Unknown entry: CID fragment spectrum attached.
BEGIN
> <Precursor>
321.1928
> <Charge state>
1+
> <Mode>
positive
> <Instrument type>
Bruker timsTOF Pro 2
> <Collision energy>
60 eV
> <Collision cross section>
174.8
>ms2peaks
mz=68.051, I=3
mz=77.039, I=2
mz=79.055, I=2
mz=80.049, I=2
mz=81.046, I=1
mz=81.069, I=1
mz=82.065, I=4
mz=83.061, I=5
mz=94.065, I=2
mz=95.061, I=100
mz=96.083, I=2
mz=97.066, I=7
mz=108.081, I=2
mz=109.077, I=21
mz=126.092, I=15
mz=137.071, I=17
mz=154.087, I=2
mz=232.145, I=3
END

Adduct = [M+H]+
Formula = C16H24N4O3
Smiles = CNC(=O)C12CCOCC1CN(C(=O)CCc1cncn1C)C2
